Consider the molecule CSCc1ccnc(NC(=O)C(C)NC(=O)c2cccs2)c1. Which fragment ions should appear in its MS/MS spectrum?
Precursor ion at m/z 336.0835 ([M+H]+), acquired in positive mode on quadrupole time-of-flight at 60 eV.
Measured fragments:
| m/z | rel. int. |
|---|---|
| 82.995 | 5 |
| 91.042 | 4 |
| 108.069 | 41 |
| 110.990 | 100 |
| 112.986 | 5 |
